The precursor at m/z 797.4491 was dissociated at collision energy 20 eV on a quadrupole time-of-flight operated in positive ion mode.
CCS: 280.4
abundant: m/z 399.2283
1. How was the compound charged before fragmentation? [2M+H]+
2. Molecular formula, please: C23H30N2O4
